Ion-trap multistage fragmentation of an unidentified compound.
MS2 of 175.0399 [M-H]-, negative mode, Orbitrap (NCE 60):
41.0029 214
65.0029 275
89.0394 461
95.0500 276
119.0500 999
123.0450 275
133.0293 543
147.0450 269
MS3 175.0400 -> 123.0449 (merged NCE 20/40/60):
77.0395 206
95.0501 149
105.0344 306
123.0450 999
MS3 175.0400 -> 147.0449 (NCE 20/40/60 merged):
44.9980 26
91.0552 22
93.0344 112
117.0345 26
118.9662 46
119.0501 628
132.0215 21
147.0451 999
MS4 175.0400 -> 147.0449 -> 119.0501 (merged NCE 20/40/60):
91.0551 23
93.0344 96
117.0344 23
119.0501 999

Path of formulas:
C10H7O3- -(C3O)-> C7H7O2-
C10H7O3- -(CO)-> C9H7O2- -(CO)-> C8H7O-
Formula	C10H8O3
Smiles	Cc1cc(=O)oc2cc(O)ccc12
Name	4-methylumbelliferone
